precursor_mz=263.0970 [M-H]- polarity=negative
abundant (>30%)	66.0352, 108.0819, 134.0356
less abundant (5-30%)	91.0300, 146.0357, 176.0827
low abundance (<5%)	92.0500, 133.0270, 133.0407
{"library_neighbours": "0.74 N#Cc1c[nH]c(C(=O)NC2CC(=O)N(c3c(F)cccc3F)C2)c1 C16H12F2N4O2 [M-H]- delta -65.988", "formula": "C12H16N4OS", "fragments": "108.0819 C7H10N-, 92.0500 C6H6N-, 91.0300 C5H3N2-, 66.0352 C4H4N-", "smiles": "CCc1nnc(NC(=O)c2cccn2C(C)C)s1", "name": "N-(5-ethyl-1,3,4-thiadiazol-2-yl)-1-(propan-2-yl)-1H-pyrrole-2-carboxamide", "instrument": "Bruker timsTOF Pro 2", "collision_energy": "60 eV", "ccs": "165.7"}
